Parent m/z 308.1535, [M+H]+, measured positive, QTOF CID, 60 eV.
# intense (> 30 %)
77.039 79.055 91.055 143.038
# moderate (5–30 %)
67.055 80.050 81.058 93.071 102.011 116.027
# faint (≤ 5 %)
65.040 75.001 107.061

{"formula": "C16H22ClN3O", "smiles": "Cc1nn(CC(=O)N2CC3(CCC3)C2C2CC2)c(C)c1Cl"}
